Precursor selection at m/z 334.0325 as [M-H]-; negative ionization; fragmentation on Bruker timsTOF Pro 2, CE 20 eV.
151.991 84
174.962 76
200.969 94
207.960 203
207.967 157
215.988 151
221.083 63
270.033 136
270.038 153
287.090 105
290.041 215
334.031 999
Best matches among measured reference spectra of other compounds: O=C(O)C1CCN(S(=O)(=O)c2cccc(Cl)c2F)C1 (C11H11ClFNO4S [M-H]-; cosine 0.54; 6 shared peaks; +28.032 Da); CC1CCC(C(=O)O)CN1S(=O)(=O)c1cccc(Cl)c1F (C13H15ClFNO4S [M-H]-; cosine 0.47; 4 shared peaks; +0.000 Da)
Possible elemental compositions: C12H7F2N7OS (-0.9 ppm), C13H15ClFNO4S (+1.0 ppm), C8H16Cl2FN5O2S (+3.6 ppm), C10H13N3O8S (-7.6 ppm); 97 CHNOPSFCl formulas within 10 ppm
Formula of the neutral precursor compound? C13H15ClFNO4S
Peak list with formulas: 290.041 C12H14ClFNO2S-; 215.988 C8H7ClNO2S-; 174.962 C6H4ClO2S-
Resolved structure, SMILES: O=C(O)CCC1CCCN1S(=O)(=O)c1cccc(Cl)c1F
Proper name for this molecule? 3-[1-(3-chloro-2-fluorobenzenesulfonyl)pyrrolidin-2-yl]propanoic acid
